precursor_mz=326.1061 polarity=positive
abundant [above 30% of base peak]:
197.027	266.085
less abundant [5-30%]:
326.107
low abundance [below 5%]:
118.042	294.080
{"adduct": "[M+H]+", "neutral_mass": "325.0984", "formula": "C15H19NO5S", "smiles": "COC(=O)C1CCCN1C(=O)c1cccc(CS(C)(=O)=O)c1", "instrument": "Bruker timsTOF Pro 2", "collision_energy": "20 eV", "ccs": "172.9"}
